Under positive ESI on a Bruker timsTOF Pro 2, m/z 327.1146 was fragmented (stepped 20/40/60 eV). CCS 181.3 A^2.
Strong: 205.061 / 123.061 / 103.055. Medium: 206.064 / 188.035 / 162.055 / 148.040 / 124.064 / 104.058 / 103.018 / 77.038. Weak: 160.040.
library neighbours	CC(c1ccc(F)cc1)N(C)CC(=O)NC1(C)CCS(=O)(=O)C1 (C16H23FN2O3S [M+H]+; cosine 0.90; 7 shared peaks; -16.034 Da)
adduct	[M+H]+
neutral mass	326.1067
formula	C18H15FN2O3
rdbe	12
smiles	CC(NC(=O)c1ccc2c(c1)C(=O)N(C)C2=O)c1cccc(F)c1
